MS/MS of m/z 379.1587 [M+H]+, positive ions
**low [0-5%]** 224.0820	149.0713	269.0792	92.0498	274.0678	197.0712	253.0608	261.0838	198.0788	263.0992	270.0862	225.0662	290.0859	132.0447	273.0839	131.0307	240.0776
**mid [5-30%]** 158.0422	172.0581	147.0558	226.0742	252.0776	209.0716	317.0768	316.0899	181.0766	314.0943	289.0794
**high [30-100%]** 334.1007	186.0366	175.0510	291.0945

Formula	C18H20F2N4O3
Precursor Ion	C18H21F2N4O3+
Fragments	334.1007 C16H14F2N3O3+; 291.0945 C15H13F2N2O2+; 186.0366 C8H6F2NO2+
Smiles	CN(C)Cc1ccc(C(N)=O)cc1NC(=O)c1ccnc(OCC(F)F)c1
Instrument	Bruker timsTOF Pro 2
Collision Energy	40 eV
Ccs	198.1
